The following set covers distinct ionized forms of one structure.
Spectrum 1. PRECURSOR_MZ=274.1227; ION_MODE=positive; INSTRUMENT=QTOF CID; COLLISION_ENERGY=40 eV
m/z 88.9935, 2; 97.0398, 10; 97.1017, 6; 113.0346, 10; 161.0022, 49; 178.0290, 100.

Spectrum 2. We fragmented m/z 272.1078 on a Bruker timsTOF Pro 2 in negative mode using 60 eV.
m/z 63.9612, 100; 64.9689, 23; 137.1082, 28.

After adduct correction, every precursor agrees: 273.1154 from 274.1227 as [M+H]+; 273.1151 from 272.1078 as [M-H]-.
Which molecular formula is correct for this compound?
C11H19N3O3S
Which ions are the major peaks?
from the [M+H]+ precursor, 178.0290 C4H8N3O3S+, 161.0022 C4H5N2O3S+, 97.1017 C7H13+, 97.0398 C4H5N2O+
SMILES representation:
Cc1onc(N)c1S(=O)(=O)NC1CCCC1(C)C
Name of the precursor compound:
3-amino-N-(2,2-dimethylcyclopentyl)-5-methyl-1,2-oxazole-4-sulfonamide
